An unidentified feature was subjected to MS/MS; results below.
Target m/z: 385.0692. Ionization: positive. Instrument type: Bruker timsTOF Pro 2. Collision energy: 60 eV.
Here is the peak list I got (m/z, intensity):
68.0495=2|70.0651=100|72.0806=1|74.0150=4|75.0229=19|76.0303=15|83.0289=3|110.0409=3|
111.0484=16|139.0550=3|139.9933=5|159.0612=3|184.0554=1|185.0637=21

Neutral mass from [M+H]+: 385.0692 - 1.0073 = 384.0619 Da.
Elemental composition C16H17FN2O4S2 (+1.4 ppm, RDBE 9), picked from 208 formulas within 10 ppm.
Interpretation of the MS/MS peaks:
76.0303 C6H4+, loss of C10H14FN2O4S2
75.0229 C6H3+, loss of C10H15FN2O4S2
74.0150 C6H2+, loss of C10H16FN2O4S2
70.0651 C4H8N+, loss of C12H10FNO4S2; pyrrolinium (proline/pyrrolidine immonium)
Fragment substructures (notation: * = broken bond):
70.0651 *N1CCCC1
Formula C16H17FN2O4S2 - structure O=S(=O)(Nc1cccc(F)c1)c1ccc(S(=O)(=O)N2CCCC2)cc1.
